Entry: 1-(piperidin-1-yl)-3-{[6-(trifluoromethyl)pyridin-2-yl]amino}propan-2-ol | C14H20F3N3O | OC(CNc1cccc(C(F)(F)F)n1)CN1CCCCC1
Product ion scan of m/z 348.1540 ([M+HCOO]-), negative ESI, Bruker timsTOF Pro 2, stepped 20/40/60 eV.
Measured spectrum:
#1 mz:146.0212 int:6
#2 mz:155.0412 int:4
#3 mz:161.0335 int:4
#4 mz:175.0485 int:14
#5 mz:203.0452 int:2
#6 mz:284.1338 int:3
#7 mz:302.1492 int:100
